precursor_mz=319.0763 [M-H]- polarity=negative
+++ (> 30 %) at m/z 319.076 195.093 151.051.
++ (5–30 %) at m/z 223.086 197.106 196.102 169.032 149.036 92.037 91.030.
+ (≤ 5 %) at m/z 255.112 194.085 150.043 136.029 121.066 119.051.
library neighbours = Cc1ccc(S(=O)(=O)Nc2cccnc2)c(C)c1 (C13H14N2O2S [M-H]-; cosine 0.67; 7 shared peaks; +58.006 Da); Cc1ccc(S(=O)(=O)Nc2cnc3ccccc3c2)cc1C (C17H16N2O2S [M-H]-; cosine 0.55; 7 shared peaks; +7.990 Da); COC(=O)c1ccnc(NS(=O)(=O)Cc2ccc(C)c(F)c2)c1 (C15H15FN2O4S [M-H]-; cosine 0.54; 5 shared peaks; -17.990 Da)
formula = C15H16N2O4S
name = methyl 2-(3,4-dimethylbenzenesulfonamido)pyridine-4-carboxylate
smiles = Cc1cc(S(=O)(=O)Nc2cc(C(=O)OC)ccn2)ccc1C
instrument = Bruker timsTOF Pro 2
collision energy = 40 eV
ccs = 177.6
